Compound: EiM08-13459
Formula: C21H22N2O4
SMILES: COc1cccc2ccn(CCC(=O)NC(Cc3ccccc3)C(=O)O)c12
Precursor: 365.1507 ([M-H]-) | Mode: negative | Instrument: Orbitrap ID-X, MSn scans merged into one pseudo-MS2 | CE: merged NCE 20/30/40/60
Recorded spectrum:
strong (>30%): 131.037 146.060 218.081
medium (5-30%): 164.071 147.044 91.055 174.091 365.148 70.029
weak (<5%): 82.029 118.066 72.009
